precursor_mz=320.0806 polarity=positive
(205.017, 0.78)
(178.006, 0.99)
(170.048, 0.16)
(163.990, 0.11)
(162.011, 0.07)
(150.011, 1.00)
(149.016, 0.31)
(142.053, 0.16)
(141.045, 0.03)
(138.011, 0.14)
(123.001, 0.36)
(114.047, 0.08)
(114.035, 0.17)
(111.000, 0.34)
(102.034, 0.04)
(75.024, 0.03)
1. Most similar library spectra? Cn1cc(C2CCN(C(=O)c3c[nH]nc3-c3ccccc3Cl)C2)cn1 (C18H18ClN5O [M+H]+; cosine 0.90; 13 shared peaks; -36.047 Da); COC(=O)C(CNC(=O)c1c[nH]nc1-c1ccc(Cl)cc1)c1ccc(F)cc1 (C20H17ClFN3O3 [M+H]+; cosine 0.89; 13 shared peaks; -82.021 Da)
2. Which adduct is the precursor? [M+H]+
3. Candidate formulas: C13H19ClNO4P (-2.2 ppm), C15H14ClN3O3 (+3.0 ppm), C9H16ClF2N3O5 (-4.2 ppm), C10H14ClF4N3O2 (+7.1 ppm), C15H17Cl2F2N (+8.5 ppm); 68 CHNOPSFCl formulas within 10 ppm
4. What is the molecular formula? C15H14ClN3O3
5. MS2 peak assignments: 205.017 C10H6ClN2O+, 162.011 C9H5ClN+, 142.053 C9H6N2+, 111.000 C6H4Cl+
6. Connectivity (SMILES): O=C(O)C1CCN(C(=O)c2c[nH]nc2-c2ccccc2Cl)C1
7. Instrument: Bruker timsTOF Pro 2
8. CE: 60 eV
9. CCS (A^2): 168.8
